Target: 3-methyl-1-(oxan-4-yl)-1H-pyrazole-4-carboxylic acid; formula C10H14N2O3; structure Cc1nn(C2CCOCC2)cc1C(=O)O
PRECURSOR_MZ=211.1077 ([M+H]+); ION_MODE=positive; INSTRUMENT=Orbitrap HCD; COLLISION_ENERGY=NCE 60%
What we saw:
STRONG (>30%): 41.0384 / 43.0177 / 55.0540 / 57.0696 / 67.0539 / 83.0600. MEDIUM (5-30%): 65.0383 / 109.0393.
